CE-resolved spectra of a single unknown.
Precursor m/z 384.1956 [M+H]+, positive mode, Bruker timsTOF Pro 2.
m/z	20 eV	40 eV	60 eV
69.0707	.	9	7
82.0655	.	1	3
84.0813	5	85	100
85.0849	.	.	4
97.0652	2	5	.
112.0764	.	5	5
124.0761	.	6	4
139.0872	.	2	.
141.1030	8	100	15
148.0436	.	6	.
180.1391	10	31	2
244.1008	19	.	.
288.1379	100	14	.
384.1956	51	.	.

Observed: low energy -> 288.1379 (C12H22N3O3S+) base peak; high energy -> 84.0813 (C5H10N+) base peak.
formula	C18H29N3O4S
smiles	CC(C)c1cc(CNS(=O)(=O)C2CCCN(C(=O)C3CCCC3)C2)on1
